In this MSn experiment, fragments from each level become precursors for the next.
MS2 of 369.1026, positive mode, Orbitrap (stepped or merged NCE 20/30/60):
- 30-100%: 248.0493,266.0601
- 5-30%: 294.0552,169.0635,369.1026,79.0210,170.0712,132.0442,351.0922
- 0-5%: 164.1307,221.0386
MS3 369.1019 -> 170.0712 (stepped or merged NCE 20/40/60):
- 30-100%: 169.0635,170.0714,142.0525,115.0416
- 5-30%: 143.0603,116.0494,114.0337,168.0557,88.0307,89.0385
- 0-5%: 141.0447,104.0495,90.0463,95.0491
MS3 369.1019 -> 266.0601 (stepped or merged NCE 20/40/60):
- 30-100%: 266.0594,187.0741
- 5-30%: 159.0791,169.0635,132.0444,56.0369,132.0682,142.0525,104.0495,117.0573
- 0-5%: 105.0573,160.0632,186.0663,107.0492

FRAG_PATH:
C18H17N4O3S+ -(C8H9NO3S)-> C10H8N3+
Question: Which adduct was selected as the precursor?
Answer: [M+H]+
Question: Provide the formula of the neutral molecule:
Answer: C18H16N4O3S
Question: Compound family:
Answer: Benzene and substituted derivatives / Anilides
Question: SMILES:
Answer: C(=O)(Nc1ccccc1)c1nc(-c2ccc(S(C)(=O)=O)cc2)cnc1N
